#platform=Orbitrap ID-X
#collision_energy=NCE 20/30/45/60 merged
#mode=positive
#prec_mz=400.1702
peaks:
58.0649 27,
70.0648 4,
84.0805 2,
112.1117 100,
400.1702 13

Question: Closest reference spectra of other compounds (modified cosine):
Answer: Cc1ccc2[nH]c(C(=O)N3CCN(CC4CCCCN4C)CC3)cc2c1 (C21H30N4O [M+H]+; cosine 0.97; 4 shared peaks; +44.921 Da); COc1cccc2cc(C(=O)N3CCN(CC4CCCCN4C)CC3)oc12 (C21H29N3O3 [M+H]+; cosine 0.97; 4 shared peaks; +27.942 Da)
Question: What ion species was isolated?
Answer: [M+H]+
Question: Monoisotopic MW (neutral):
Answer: 399.1628
Question: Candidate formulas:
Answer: C18H26FN3O4S (+0.3 ppm), C29H21NO (+1.5 ppm), C15H25ClF3N5O2 (-4.9 ppm); 53 CHNOPSFCl formulas within 5 ppm
Question: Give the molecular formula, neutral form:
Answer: C18H26FN3O4S
Question: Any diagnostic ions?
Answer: 84.0805 = tetrahydropyridinium (piperidine type)
Question: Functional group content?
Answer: carboxylic acid, tertiary amine, sulfonamide, benzene ring, piperidine, piperazine, aryl fluoride
Question: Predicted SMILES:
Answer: CN1CCCCC1CN1CCN(S(=O)(=O)c2cc(F)cc(C(=O)O)c2)CC1
